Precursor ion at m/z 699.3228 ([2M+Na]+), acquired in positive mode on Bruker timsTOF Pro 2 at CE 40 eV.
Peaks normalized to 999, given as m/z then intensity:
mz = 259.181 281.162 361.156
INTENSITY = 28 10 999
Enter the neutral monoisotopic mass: 338.1664
Which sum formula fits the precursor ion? C34H52N4NaO6S2+
Fragment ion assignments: 361.156 C17H26N2NaO3S+
What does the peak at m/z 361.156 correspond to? C17H26N2NaO3S+
Candidate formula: C17H26N2O3S
What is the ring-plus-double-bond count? 6
What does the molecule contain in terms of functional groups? amide; sulfone
Write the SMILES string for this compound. C1CCC(S(C)(=O)=O)C(NC(=O)c2cc(C)n(C3CC3)c2C)C1
